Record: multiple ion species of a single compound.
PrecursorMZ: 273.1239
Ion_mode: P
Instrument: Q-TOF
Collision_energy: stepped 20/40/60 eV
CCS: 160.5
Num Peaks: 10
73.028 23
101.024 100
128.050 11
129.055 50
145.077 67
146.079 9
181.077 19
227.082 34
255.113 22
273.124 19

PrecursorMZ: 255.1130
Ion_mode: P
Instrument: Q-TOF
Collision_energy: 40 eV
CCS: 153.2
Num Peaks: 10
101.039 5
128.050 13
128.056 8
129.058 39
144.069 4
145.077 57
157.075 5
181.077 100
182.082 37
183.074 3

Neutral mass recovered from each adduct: 272.1166 from 273.1239 as [M+H]+; 272.1163 from 255.1130 as [M+H-H2O]+.
{"formula": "C15H16N2O3", "fragments": "from the [M+H]+ precursor, 227.082 C13H11N2O2+, 145.077 C9H9N2+, 129.055 C6H9O3+, 101.024 C4H5O3+, 73.028 C3H5O2+", "smiles": "CCOC(=O)CCC(=O)Nc1cccc2cccnc12"}
